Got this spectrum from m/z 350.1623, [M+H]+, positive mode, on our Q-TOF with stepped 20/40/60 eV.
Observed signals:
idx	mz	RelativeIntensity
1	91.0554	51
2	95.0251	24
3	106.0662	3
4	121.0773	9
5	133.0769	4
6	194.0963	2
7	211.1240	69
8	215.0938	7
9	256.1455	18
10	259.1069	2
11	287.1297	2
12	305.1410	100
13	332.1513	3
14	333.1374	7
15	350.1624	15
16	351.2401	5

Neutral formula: C19H19N5O2
functional_groups: amide, aniline nitrogen, benzene ring, imidazole
Compound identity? N-{3-[benzyl(carbamoylmethyl)amino]phenyl}-1H-imidazole-5-carboxamide
Annotation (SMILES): NC(=O)CN(Cc1ccccc1)c1cccc(NC(=O)c2cnc[nH]2)c1
